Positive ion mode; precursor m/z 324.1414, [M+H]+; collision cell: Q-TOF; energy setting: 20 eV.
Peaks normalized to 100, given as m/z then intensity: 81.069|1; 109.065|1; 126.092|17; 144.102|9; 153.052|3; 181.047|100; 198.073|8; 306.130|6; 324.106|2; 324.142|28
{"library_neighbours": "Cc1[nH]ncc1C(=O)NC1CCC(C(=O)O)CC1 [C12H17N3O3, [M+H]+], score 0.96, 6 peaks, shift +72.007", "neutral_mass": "323.1333", "candidate_formulas": "C10H19F2N7OS (+0.4 ppm), C17H19F2NO3 (+2.5 ppm), C15H21F4NS (+3.2 ppm), C11H21N3O8 (+3.9 ppm); 36 CHNOPSFCl formulas within 10 ppm", "formula": "C17H19F2NO3", "precursor_ion": "C17H20F2NO3+", "fragments": "306.130 C17H18F2NO2+; 198.073 C10H10F2NO+; 181.047 C10H7F2O+; 144.102 C7H14NO2+; 126.092 C7H12NO+", "smiles": "C1(C(=O)O)CCC(NC(=O)C2CC2c2c(F)cccc2F)CC1", "name": "4-[2-(2,6-difluorophenyl)cyclopropaneamido]cyclohexane-1-carboxylic acid"}
